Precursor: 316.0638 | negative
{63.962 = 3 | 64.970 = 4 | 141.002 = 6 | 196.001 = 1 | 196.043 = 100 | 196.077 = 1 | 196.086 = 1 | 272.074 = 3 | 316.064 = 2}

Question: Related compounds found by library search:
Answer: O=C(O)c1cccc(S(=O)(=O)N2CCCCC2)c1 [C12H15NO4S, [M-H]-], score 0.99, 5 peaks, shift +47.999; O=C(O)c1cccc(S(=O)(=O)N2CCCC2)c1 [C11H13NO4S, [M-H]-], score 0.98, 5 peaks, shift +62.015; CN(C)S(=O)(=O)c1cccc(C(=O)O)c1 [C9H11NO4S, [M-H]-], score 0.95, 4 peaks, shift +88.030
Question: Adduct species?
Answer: [M-H]-
Question: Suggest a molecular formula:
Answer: C16H15NO4S
Question: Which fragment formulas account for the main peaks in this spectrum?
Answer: 196.043 C9H10NO2S-; 141.002 C6H5O2S-; 64.970 HO2S-; 63.962 O2S-
Question: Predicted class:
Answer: Organoheterocyclic compounds / Tetrahydroisoquinolines
Question: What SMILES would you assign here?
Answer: O=C(O)c1cccc(S(=O)(=O)N2CCc3ccccc3C2)c1
Question: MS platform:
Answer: Orbitrap ID-X
Question: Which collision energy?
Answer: 30% (normalized)
